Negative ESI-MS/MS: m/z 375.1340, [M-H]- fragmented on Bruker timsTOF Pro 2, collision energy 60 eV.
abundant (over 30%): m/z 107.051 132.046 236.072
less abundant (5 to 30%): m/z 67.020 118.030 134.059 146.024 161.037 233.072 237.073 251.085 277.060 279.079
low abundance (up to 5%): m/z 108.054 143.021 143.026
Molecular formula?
C22H20N2O4
Substructures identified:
amide, benzene ring, furan
Structural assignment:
O=C(Nc1cccc(C(=O)NC2CCOc3c(C)cccc32)c1)c1ccco1
